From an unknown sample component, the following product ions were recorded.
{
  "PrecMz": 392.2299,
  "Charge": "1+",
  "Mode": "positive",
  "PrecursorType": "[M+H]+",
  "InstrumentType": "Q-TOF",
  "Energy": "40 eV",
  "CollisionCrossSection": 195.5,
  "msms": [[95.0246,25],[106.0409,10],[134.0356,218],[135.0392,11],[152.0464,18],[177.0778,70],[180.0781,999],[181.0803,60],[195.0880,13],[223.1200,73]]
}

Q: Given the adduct [M+H]+, what is the neutral mass? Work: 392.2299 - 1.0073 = 391.2226 Da.
Searched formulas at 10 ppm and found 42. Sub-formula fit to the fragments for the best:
C16H30FN5O5 -1.2 ppm, 99%
C19H29N5O4 +1.7 ppm, 100%
C14H27F2N9O2 -7.6 ppm, 99%
C17H28F3N5O2 +8.0 ppm, 99%
C15H31FN7O2P -8.9 ppm, 99%
Assigned: C19H29N5O4; ppm error +1.7; rings + double bonds 8.
Candidate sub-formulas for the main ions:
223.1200 C10H15N4O2+, loss of C9H15NO2
180.0781 C8H10N3O2+, loss of C11H20N2O2
177.0778 C8H9N4O+, loss of C11H21NO3
134.0356 C6H4N3O+, loss of C13H26N2O3
It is 1-(2,2-diethoxyethyl)-4-[3-(1-methyl-1H-pyrrol-2-yl)morpholine-4-carbonyl]-1H-pyrazol-5-amine, C19H29N5O4; SMILES string CCOC(Cn1ncc(C(=O)N2CCOCC2c2cccn2C)c1N)OCC.
